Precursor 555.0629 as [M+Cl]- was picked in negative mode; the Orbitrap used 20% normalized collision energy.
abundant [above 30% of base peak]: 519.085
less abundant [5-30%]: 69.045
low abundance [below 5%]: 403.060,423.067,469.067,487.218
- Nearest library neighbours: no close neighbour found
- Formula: C21H18ClF5N4O4
- Formula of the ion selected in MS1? C21H18Cl2F5N4O4-
- Annotated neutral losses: ClH (hydrogen chloride) to 519.085
- Identify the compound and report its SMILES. CCn1c(CO)nn(-c2cc(OC(C)C(F)(F)F)c(C(=O)Nc3c(F)cccc3Cl)cc2F)c1=O
